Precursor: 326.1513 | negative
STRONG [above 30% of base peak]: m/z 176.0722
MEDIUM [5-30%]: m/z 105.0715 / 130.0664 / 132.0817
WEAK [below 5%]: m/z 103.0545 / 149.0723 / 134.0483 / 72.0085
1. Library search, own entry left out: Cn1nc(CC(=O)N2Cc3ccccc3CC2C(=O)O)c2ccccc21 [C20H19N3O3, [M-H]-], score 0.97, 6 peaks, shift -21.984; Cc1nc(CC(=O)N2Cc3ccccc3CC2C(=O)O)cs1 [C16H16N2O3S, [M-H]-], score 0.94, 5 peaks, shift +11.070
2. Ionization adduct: [M-H]-
3. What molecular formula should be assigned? C18H21N3O3
4. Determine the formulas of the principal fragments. 176.0722 C10H10NO2-; 130.0664 C9H8N-; 105.0715 C8H9-
5. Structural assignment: Cc1nn(C)c(C)c1CC(=O)N1Cc2ccccc2CC1C(=O)O
6. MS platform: Bruker timsTOF Pro 2
7. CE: 40 eV
8. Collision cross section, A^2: 182.8
